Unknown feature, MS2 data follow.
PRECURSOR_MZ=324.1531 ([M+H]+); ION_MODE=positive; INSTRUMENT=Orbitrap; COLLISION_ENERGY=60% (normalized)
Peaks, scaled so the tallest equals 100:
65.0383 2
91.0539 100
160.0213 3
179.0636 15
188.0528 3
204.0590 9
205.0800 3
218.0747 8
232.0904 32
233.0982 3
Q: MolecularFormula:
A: C19H21N3S
Q: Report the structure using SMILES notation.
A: CCN(Cc1ccccc1)c1ncnc2sc3c(c12)CCCC3
